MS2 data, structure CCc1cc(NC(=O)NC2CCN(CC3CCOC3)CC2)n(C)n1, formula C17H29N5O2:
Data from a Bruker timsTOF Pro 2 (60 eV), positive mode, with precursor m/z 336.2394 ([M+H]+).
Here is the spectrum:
70.0653 (6, C4H8N+), 81.0437 (7, C4H5N2+), 82.0656 (6, C5H8N+), 92.0512 (7, C6H6N+), 96.0446 (7, C5H6NO+), 96.0564 (14, C4H6N3+), 96.0818 (7, C6H10N+), 98.0715 (13, C4H8N3+), 98.0970 (25, C6H12N+), 111.0792 (14, C7H11O+), 120.0812 (14, C8H10N+), 124.0513 (52, C5H6N3O+), 126.1031 (45, C6H12N3+), 137.0581 (8), 139.0871 (100, C7H11N2O+), 152.0831 (50, C7H10N3O+)
